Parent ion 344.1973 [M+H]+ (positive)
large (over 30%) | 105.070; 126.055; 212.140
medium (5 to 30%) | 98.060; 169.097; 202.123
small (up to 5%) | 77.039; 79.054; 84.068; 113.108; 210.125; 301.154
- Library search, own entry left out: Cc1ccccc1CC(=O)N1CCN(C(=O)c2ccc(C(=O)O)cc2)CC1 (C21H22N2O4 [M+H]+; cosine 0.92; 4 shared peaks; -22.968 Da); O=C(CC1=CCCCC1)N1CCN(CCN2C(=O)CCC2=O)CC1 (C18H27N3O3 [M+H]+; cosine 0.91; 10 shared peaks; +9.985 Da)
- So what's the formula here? C19H25N3O3
- Precursor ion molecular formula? C19H26N3O3+
- Formula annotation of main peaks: 212.140 C10H18N3O2+, 126.055 C6H8NO2+, 105.070 C8H9+
- In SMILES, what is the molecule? Cc1ccccc1CC(=O)N1CCN(CCN2C(=O)CCC2=O)CC1
- What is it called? 1-(2-{4-[2-(2-methylphenyl)acetyl]piperazin-1-yl}ethyl)pyrrolidine-2,5-dione
- Instrument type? Bruker timsTOF Pro 2
- Collision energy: 40 eV
- CCS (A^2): 184.1
